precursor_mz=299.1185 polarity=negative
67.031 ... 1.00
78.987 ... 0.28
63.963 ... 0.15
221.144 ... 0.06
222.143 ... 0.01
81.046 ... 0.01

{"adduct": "[M-H]-", "formula": "C12H20N4O3S", "fragments": "78.987 CH3O2S-; 67.031 C3H3N2-; 63.963 O2S-", "smiles": "CC(Cn1cccn1)NC(=O)C1CCCN1S(C)(=O)=O", "instrument": "Bruker timsTOF Pro 2", "collision_energy": "40 eV", "ccs": "166.1"}
